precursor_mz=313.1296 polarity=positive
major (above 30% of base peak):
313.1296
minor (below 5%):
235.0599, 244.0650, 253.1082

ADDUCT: [M+H]+
FORMULA: C16H16N4O3
RDBE: 11
SMILES: COCC(=O)Nc1ccc(-c2cn3nc(OC)ccc3n2)cc1
INSTRUMENT: Orbitrap ID-X
COLLISION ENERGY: NCE 20%
